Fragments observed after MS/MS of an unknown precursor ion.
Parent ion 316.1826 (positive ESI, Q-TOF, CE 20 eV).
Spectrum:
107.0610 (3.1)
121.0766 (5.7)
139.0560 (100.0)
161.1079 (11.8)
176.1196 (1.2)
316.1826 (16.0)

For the [M+H]+ case the neutral comes to 316.1826 - 1.0073 = 315.1753 Da.
Of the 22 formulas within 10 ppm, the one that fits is C18H22FN3O (+2.0 ppm, RDBE 9).
Proposed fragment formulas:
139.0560 C8H8FO+, loss of C10H15N3
121.0766 C7H9N2+, loss of C11H14FNO
Suggested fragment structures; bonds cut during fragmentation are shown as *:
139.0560 *Cc1ccc(OC)c(F)c1
The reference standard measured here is N-[(3-fluoro-4-methoxyphenyl)methyl]-1-(pyridin-2-yl)piperidin-4-amine, C18H22FN3O, COc1ccc(CNC2CCN(c3ccccn3)CC2)cc1F.
